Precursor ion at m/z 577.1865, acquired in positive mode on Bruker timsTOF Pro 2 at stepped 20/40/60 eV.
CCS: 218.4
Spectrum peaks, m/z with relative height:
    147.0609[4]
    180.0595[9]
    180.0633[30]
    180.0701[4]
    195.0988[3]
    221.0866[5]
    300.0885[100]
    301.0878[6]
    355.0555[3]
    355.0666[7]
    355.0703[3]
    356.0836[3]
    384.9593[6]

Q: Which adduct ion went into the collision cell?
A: [2M+Na]+
Q: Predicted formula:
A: C11H19NO5S
Q: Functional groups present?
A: carboxylic acid; amide; sulfone; pyrrolidine
Q: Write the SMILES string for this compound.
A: CC(C)(C)S(=O)(=O)CC(=O)N1CCC(C(=O)O)C1
